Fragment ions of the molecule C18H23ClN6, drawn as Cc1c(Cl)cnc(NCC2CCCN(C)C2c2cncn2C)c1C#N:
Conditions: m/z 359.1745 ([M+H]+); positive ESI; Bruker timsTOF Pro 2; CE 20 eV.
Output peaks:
tall at m/z 110.0970 [C7H12N+], 180.1502 [C10H18N3+], 192.1502 [C11H18N3+], 328.1329 [C17H19ClN5+], 359.1753 [C18H24ClN6+].
medium at m/z 83.0612 [C4H7N2+], 95.0608 [C5H7N2+], 135.0924 [C8H11N2+], 277.1221 [C14H18ClN4+].
short at m/z 149.1075 [C9H13N2+], 161.1080 [C10H13N2+], 180.0333 [C8H7ClN3+].
CCS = 186.3
